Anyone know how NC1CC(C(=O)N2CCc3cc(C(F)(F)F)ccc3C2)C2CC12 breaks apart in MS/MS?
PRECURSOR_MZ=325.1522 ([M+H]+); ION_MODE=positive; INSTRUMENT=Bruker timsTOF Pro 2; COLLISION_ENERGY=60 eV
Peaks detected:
[116.0628,25.1]
[145.0457,28.4]
[160.0566,20.3]
[164.0441,22.4]
[165.0517,100.0]
[185.0566,25.5] C10H8F3+
[190.0470,45.7]
[210.0532,59.9] C11H7F3N+
